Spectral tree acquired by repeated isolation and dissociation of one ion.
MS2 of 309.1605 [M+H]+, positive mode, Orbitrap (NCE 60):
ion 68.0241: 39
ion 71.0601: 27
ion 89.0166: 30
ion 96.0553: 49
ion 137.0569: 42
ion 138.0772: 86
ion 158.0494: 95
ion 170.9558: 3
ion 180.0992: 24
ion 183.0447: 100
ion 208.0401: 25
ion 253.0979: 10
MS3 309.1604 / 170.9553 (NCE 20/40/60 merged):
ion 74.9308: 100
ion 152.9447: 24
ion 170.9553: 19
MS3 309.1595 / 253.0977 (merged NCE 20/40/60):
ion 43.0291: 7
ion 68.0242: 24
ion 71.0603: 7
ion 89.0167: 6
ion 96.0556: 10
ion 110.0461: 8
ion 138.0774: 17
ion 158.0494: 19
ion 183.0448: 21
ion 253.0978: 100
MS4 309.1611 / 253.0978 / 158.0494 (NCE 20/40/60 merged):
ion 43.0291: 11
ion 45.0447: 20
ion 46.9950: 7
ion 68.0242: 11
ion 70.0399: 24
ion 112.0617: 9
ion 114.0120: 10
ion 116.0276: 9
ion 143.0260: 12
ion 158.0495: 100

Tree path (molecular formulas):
C12H21N8S+, minus C4H8 gives C8H13N8S+
Formula:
C12H20N8S
Give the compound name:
N2-TERT-BUTYL-N4-ETHYL-6-[3-(METHYLSULFANYL)-1H-1,2,4-TRIAZOL-1-YL]-1,3,5-TRIAZINE-2,4-DIAMINE
Structure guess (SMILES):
CCNc1nc(NC(C)(C)C)nc(-n2cnc(SC)n2)n1
